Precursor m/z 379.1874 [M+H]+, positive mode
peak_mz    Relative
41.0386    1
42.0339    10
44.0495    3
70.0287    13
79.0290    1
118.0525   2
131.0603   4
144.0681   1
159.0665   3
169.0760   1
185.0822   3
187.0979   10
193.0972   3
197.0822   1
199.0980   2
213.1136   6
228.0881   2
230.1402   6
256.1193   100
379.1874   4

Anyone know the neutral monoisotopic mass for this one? 378.1804. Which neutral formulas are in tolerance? C20H22N6O2 (-0.8 ppm), C18H32FO3PS (+2.0 ppm), C15H25F3N6S (-3.2 ppm); 43 CHNOPSFCl formulas within 5 ppm. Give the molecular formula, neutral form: C20H22N6O2. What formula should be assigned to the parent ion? C20H23N6O2+. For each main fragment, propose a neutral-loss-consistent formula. 256.1193 C13H14N5O+, 187.0979 C10H11N4+, 70.0287 C3H4NO+. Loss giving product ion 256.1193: C7H9NO. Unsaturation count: 13. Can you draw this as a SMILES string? COc1ccccc1NC(=O)NCCn1nc(-c2cnccn2)cc1C1CC1. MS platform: Orbitrap ID-X, MSn scans merged into one pseudo-MS2. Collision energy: NCE 15/20/40/60 merged.
